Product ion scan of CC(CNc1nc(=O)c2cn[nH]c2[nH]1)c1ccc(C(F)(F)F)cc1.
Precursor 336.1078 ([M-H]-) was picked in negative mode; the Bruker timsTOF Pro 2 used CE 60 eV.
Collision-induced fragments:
peak_list = [(66.0106, 15), (79.0312, 3), (82.0414, 16), (107.0367, 9, "C4H3N4-"), (113.0399, 7, "C9H5-"), (133.0162, 100, "C5HN4O-"), (150.0425, 20, "C5H4N5O-"), (153.0526, 5, "C9H7F2-")]
CCS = 178.6
